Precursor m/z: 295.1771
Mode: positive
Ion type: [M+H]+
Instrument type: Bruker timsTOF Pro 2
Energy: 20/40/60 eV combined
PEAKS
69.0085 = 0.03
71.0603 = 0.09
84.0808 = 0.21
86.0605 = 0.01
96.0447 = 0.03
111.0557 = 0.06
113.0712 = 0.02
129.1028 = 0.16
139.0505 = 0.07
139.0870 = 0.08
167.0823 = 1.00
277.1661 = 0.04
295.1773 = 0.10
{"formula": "C14H22N4O3", "smiles": "C(C)c1noc(CCCC(=O)NC2CCCCNC2=O)n1"}
